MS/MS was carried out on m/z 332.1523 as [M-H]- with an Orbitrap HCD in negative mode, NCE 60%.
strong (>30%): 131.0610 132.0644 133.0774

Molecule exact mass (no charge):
333.1590
Formula:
C19H19N5O
Give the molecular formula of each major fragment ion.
133.0774 C8H9N2-; 131.0610 C8H7N2-
functional_groups:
amide, benzene ring, pyrazole, pyrimidine
Inferred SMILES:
Cc1cc(NC(=O)c2ncnc3c2CCCC3)n(-c2ccccc2)n1
